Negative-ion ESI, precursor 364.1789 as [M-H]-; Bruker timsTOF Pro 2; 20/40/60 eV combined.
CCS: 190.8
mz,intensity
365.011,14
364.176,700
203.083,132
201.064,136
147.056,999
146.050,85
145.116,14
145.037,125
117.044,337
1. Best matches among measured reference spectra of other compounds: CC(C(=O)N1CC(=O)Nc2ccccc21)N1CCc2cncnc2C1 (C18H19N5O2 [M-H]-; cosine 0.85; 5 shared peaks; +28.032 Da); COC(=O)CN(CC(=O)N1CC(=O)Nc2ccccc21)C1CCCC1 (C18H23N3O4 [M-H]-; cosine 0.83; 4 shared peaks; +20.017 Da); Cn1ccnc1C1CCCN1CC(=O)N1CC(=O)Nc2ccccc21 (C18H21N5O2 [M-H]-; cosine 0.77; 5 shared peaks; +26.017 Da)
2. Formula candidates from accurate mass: C14H29Cl2N7 (+0.1 ppm), C11H25FN9O2P (+2.4 ppm), C20H23N5O2 (+2.7 ppm), C13H28FN7S2 (+8.2 ppm); 40 CHNOPSFCl formulas within 10 ppm
3. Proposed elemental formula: C20H23N5O2
4. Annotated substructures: amide, lactam, tertiary amine, benzene ring, pyrimidine
5. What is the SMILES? CCc1ncc2c(n1)CN(C(C)C(=O)N1CC(=O)Nc3ccccc31)CC2
6. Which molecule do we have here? 4-(2-{2-ethyl-5H,6H,7H,8H-pyrido[3,4-d]pyrimidin-7-yl}propanoyl)-1,2,3,4-tetrahydroquinoxalin-2-one
